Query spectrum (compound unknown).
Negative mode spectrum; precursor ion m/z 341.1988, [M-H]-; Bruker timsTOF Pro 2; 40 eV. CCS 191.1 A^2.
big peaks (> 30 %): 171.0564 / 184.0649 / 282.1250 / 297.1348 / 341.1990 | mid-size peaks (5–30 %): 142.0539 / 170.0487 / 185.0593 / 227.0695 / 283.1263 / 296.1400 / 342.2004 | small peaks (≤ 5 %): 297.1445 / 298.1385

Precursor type [M-H]-; M(neutral) = 341.1988 + 1.0073 = 342.2061 Da.
Considering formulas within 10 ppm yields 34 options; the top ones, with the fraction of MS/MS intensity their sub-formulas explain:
C19H26N4O2 +1.5 ppm, 92%
C9H24F2N10O2 +2.6 ppm, 65%
C14H27ClN8 +4.0 ppm, 87%
C12H23FN10O +6.0 ppm, 68%
Formula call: C19H26N4O2 | +1.5 ppm | RDBE 9
Product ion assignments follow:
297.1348 C16H17N4O2-, loss of C3H8
296.1400 C17H18N3O2-, loss of dimethylamine or ethylamine (C2H7N)
282.1250 C16H16N3O2-, loss of C3H9N
227.0695 C12H9N3O2-, loss of C7H16N
171.0564 C10H7N2O-, loss of C9H18N2O
170.0487 C10H6N2O-, loss of C9H19N2O
142.0539 C9H6N2-, loss of C10H19N2O2
Candidate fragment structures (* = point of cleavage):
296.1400 *C(CC)(CC)CNC(=O)c1ccc(-c2ccncc2)[nH]c1=O
227.0695 *CNC(=O)c1ccc(-c2ccncc2)[nH]c1=O
171.0564 *c1ccc(-c2ccncc2)[nH]c1=O
170.0487 *c1ccc(-c2ccncc2)[nH]c1=O
Candidate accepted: CCC(CC)(CNC(=O)c1ccc(-c2ccncc2)[nH]c1=O)N(C)C, C19H26N4O2.
